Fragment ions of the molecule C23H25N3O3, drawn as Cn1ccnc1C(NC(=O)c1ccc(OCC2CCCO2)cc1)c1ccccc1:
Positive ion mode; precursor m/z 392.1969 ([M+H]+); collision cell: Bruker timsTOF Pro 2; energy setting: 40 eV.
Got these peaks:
<pre>
- peak(85.065, 2)
- peak(121.029, 13)
- peak(130.066, 7)
- peak(170.085, 3)
- peak(171.092, 100)
- peak(205.087, 4)
</pre>
